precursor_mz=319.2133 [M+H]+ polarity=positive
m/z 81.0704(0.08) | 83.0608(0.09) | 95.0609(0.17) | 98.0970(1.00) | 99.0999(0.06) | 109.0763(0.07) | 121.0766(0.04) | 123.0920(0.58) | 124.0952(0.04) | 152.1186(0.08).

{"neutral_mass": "318.2056", "candidate_formulas": "C17H26N4O2 (+1.4 ppm), C12H27ClN8 (+4.1 ppm), C16H31ClN2O2 (-4.3 ppm), C16H30O6 (+5.6 ppm); 15 CHNOPSFCl formulas within 10 ppm", "formula": "C17H26N4O2", "fragments": "123.0920 C7H11N2+, 98.0970 C6H12N+, 95.0609 C5H7N2+", "smiles": "CC(=O)NC1(C(=O)N2CCC(c3nccn3C)C2)CCCCC1", "instrument": "Bruker timsTOF Pro 2", "collision_energy": "60 eV", "ccs": "174.7"}
